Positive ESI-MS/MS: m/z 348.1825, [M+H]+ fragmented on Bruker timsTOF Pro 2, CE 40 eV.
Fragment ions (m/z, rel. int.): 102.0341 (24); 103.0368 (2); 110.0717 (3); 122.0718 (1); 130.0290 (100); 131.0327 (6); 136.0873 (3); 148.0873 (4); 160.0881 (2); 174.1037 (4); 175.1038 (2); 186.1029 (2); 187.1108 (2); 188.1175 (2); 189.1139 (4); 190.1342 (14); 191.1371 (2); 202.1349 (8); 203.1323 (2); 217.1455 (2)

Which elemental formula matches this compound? C20H21N5O. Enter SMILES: N#Cc1cccc(C(=O)N2CC(c3nc(C4CC4)n[nH]3)C(C3CC3)C2)c1.
